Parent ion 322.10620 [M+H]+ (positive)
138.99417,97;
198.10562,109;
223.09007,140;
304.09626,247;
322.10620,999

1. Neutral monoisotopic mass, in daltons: 321.0993
2. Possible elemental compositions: C14H24ClNOS2 (+0.4 ppm), C20H16FNS (+0.5 ppm), C14H16ClN5O2 (-1.0 ppm), C12H12FN7O3 (+1.1 ppm), C12H20FN3O2S2 (+2.6 ppm); 33 CHNOPSFCl formulas within 5 ppm
3. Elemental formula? C14H16ClN5O2
4. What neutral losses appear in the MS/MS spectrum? H2O (water) to 304.09626
5. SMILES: COc1nc(CNC(=O)c2ccccc2Cl)nc(N(C)C)n1
6. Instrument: Orbitrap ID-X
7. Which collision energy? 20% (normalized)
